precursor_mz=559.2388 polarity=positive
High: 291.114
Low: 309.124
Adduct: [2M+Na]+
Formula: C13H20N2O2S
Precursor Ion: C26H40N4NaO4S2+
Instrument: Bruker timsTOF Pro 2
Collision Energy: 20/40/60 eV combined
Ccs: 253.7
